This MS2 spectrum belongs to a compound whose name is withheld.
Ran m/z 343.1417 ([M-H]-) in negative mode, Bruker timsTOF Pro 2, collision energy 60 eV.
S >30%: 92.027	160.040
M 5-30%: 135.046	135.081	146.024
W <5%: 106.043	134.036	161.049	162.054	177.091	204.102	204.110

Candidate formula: C17H20N4O4
Please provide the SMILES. C1c2nnc(C)n2CC(C(=O)O)N1C(=O)c1cccc(OCCC)c1
